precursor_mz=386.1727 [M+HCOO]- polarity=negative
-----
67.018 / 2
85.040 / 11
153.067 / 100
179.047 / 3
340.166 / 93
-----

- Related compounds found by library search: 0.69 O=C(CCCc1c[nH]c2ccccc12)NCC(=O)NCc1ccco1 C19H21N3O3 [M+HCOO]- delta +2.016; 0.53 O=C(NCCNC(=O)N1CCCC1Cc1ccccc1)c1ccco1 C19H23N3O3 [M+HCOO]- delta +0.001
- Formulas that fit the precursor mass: C13H29Cl2N5O (-1.2 ppm), C10H25FN7O3P (+1.3 ppm), C19H23N3O3 (+1.6 ppm), C16H30ClF2NS (-3.1 ppm), C15H27F3NO2P (+3.9 ppm); 41 CHNOPSFCl formulas within 10 ppm
- Neutral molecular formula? C19H23N3O3
- Looking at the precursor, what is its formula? C20H24N3O5-
- Fragmentation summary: 340.166 C19H22N3O3-; 153.067 C7H9N2O2-; 85.040 C3H5N2O-
- Canonical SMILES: O=C(NCCNC(=O)c1ccco1)NC(c1ccccc1)C1CCC1
- Which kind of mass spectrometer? Bruker timsTOF Pro 2
- Collision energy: 20/40/60 eV combined
- Collision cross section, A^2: 196.7
